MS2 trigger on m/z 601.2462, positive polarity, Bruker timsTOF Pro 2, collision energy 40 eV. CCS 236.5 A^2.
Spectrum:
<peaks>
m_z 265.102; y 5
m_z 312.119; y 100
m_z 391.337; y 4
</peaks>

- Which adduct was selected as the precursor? [2M+Na]+
- What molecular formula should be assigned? C14H18F3NO2
